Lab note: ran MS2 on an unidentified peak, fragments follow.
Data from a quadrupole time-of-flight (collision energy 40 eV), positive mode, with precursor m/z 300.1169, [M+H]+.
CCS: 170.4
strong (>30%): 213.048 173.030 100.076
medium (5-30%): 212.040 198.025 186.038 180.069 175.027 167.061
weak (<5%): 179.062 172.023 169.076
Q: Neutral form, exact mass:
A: 299.1092
Q: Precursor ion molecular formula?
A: C16H18N3OS+
Q: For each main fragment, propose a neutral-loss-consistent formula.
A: 213.048 C12H9N2S+; 212.040 C12H8N2S+; 198.025 C11H6N2S+; 100.076 C5H10NO+
Q: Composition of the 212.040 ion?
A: C12H8N2S+
Q: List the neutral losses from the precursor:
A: C4H9NO (morpholine) to 213.048
Q: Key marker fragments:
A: 100.076 = methylene-morpholinium
Q: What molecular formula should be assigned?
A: C16H17N3OS
Q: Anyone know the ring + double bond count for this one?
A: 10
Q: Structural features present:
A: tertiary amine, benzene ring, indole, morpholine, thiazole
Q: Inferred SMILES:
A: c1ccc2c(-c3csc(CN4CCOCC4)n3)c[nH]c2c1
